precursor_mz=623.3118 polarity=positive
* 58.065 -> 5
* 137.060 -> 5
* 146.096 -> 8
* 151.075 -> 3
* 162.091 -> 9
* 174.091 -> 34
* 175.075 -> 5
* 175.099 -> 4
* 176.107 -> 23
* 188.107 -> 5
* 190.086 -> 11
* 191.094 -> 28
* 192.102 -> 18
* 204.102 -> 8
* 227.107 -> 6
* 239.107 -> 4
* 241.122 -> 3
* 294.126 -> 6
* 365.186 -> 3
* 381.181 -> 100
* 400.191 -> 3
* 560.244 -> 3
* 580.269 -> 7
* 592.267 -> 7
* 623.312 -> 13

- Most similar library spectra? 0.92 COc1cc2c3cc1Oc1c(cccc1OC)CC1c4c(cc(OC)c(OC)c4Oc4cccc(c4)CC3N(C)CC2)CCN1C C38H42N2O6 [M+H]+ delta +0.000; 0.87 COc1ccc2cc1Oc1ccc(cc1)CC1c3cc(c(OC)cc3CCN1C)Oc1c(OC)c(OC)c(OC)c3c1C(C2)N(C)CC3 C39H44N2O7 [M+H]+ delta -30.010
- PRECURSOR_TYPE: [M+H]+
- Formula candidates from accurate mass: C38H42N2O6 (+0.4 ppm), C25H44ClF5N6O4 (+2.0 ppm), C37H37F3N6 (+2.2 ppm), C29H49Cl2FN4O5 (-3.0 ppm), C28H56Cl2O8S (-4.5 ppm); 266 CHNOPSFCl formulas within 5 ppm
- What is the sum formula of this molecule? C38H42N2O6
- Peak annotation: 592.267 C37H38NO6+, 580.269 C36H38NO6+, 560.244 C36H34NO5+, 58.065 C3H8N+
- Proposed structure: c12cc(ccc1OC)CC1c3c(cc(OC)c(OC)c3Oc3cc4c(cc3OC)CCN(C)C4Cc3ccc(cc3)O2)CCN1C
- Compound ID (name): Pheanthine
- Taxa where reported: Stephania cephalantha, Stephania tetrandra and 40 more
- Instrument: Orbitrap ID-X
- Energy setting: NCE 45
